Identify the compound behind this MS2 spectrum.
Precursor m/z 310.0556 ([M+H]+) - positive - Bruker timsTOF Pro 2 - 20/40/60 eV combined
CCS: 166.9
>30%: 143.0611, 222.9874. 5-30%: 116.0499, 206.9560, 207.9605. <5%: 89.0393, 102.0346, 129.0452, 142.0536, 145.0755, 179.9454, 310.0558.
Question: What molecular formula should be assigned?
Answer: C13H16BrN3O
Question: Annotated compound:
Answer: 2-[(2-bromo-4-cyanophenyl)(methyl)amino]-N-(propan-2-yl)acetamide
Question: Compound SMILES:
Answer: CC(C)NC(=O)CN(C)c1ccc(C#N)cc1Br
